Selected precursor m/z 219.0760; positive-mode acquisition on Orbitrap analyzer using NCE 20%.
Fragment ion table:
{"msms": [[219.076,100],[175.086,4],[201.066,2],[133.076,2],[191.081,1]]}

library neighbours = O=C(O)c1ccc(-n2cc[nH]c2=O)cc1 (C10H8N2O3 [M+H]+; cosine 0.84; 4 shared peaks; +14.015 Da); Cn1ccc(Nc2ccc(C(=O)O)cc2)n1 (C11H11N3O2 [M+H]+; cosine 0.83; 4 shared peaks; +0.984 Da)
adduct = [M+H]+
neutral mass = 218.0691
candidate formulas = C9H12F2N2S (-0.9 ppm), C7H14F3O2P (+1.7 ppm), C11H10N2O3 (-1.9 ppm); 6 CHNOPSFCl formulas within 5 ppm
formula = C11H10N2O3
neutral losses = CO2 (carbon dioxide) to 175.086
smiles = CC1=NN(c2ccc(C(=O)O)cc2)C(=O)C1
